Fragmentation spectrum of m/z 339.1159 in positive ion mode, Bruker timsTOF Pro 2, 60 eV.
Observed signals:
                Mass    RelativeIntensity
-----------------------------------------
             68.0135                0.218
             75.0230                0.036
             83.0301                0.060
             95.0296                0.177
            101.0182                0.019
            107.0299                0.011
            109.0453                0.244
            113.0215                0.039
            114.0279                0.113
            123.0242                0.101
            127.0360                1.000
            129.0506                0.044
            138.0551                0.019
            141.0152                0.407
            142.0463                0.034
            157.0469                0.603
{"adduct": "[M+H]+", "neutral_mass": "338.1078", "precursor_ion": "C16H17F2N2O4+", "fragments": "157.0469 C8H7F2O+, 141.0152 C7H3F2O+, 127.0360 C7H5F2+, 109.0453 C7H6F+, 68.0135 C3H2NO+", "diagnostic_ions": "109.0453 = fluorobenzyl", "formula": "C16H16F2N2O4", "rdbe": "9", "groups": "ester, amide, methoxy, benzene ring, aryl fluoride", "smiles": "Fc1cc(F)ccc1C(NC(=O)c1cc(C(C)C)no1)C(=O)OC"}
